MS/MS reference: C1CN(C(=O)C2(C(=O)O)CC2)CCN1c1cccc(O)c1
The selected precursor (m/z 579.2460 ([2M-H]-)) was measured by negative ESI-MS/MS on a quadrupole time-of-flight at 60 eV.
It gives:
intense (>30%): 245.130 [C14H17N2O2-]
moderate (5-30%): 134.061 [C8H8NO-]
faint (<5%): 177.104 [C10H13N2O-] / 176.072 [C10H10NO2-]
Ion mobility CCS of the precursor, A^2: 227.6
